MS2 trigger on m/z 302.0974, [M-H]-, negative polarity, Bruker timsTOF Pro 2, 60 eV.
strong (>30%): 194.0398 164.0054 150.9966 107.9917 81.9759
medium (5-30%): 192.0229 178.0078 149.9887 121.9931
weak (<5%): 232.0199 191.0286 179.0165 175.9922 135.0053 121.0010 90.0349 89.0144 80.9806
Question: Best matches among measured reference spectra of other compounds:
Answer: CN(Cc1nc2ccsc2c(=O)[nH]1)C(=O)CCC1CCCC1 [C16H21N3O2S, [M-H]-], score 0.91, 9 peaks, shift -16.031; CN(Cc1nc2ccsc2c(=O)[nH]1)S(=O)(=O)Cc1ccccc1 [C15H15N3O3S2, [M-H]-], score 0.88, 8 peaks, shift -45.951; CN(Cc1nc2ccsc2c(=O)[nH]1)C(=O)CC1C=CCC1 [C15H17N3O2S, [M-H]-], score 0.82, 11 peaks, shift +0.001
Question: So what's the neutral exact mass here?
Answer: 303.1041
Question: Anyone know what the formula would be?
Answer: C15H17N3O2S
Question: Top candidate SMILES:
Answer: CN(Cc1nc2ccsc2c(=O)[nH]1)C(=O)C1CC=CCC1
